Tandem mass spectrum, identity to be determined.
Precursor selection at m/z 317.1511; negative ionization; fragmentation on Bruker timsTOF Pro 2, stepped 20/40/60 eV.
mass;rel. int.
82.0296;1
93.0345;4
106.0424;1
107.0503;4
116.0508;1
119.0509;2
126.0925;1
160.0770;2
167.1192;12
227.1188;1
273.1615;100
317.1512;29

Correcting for [M-H]-, the parent compound comes out at 317.1511 + 1.0073 = 318.1584 Da.
With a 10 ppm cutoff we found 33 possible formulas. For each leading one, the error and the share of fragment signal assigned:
C10H22N8O2S -0.8 ppm, 99%
C8H24FN6O4P +1.0 ppm, 91%
C17H22N2O4 +1.3 ppm, 100%
C14H23FN2O5 -2.3 ppm, 97%
Assigned: C17H22N2O4; ppm error +1.3; rings + double bonds 8.
Peak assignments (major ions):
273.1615 C16H21N2O2-, loss of carbon dioxide (CO2)
167.1192 C9H15N2O-, loss of C8H6O3
107.0503 C7H7O-, loss of C10H14N2O3
93.0345 C6H5O-, loss of C11H16N2O3
Parts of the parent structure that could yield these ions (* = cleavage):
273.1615 *c1cccc2c1OCCN(CC(=O)N1CCCCC1)C2
Compound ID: 4-[2-oxo-2-(piperidin-1-yl)ethyl]-2,3,4,5-tetrahydro-1,4-benzoxazepine-9-carboxylic acid; molecular formula C17H22N2O4; SMILES O=C(O)c1cccc2c1OCCN(CC(=O)N1CCCCC1)C2
